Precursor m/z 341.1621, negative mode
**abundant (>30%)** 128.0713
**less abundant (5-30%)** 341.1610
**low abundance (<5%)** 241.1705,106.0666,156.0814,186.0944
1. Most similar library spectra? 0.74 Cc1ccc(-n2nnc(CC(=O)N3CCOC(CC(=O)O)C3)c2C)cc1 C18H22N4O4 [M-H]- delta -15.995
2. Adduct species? [M-H]-
3. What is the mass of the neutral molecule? 342.1692
4. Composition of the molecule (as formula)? C18H22N4O3
5. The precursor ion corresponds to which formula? C18H21N4O3-
6. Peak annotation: 128.0713 C6H10NO2-
7. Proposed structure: Cc1ccc(-n2nnc(CC(=O)N3CCCCC3C(=O)O)c2C)cc1
8. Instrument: Bruker timsTOF Pro 2
9. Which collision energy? 20/40/60 eV combined
10. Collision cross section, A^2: 193.3
